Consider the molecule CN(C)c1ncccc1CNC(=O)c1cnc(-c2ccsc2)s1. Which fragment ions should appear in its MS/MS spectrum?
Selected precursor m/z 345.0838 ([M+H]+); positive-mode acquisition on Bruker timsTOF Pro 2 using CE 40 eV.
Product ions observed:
135.0926:100 92.0505:29 123.0925:28 189.1025:19 165.9785:17 193.9738:17 161.1076:4 171.0922:3 108.0691:2 94.0658:2 118.0660:2
